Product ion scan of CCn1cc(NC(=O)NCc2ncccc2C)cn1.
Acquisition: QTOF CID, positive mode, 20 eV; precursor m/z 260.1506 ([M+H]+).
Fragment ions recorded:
**dominant (30-100%)** 123.092 149.071
**intermediate (5-30%)** 106.065 112.087
**minor (0-5%)** 138.067
